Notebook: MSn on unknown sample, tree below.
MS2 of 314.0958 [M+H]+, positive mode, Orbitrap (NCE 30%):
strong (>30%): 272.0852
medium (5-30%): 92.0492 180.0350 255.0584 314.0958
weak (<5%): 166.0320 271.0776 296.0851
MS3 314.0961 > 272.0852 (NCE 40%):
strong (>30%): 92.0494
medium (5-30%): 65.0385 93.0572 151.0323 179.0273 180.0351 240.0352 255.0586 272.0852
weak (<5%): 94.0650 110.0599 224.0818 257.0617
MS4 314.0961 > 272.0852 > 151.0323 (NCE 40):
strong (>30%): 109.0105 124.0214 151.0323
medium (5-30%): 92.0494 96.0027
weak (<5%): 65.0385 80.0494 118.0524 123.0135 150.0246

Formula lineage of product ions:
C16H16N3O2S+ -(C2H2O)-> C14H14N3OS+ -(C7H7NO)-> C7H7N2S+
Question: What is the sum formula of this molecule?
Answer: C16H15N3O2S
Question: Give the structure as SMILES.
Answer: COc1cccc2sc(N(Cc3cccnc3)C(C)=O)nc12
